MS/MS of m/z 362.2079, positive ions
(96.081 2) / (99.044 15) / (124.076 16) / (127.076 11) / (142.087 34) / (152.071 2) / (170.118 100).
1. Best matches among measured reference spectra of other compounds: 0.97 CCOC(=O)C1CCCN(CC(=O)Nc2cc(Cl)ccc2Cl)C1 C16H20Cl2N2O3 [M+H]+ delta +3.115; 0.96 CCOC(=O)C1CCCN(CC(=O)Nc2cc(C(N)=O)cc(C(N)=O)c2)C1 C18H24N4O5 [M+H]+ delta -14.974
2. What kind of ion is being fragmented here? [M+H]+
3. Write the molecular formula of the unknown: C19H27N3O4
4. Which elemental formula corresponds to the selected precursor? C19H28N3O4+
5. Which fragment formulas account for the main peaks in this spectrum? 170.118 C9H16NO2+, 142.087 C7H12NO2+, 127.076 C7H11O2+, 124.076 C7H10NO+, 99.044 C5H7O2+
6. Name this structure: ethyl 1-({[4-(dimethylcarbamoyl)phenyl]carbamoyl}methyl)piperidine-3-carboxylate
7. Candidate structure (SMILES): CCOC(=O)C1CCCN(CC(=O)Nc2ccc(C(=O)N(C)C)cc2)C1
8. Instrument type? Bruker timsTOF Pro 2
9. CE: 40 eV
10. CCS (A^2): 200.5
